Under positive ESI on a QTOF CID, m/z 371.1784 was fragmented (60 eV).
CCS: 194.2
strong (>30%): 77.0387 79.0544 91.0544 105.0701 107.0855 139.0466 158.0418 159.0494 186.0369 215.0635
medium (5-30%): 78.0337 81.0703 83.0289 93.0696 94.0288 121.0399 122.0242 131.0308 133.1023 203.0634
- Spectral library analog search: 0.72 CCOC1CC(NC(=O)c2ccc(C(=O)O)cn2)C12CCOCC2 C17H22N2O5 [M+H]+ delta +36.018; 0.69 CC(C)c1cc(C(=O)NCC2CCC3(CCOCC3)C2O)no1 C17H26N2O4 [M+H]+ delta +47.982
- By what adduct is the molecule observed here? [M+H]+
- So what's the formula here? C18H24F2N2O4
- Suggested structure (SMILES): C1COCCC12CCC(CNC(=O)c1ccnc(OCC(F)F)c1)C2O
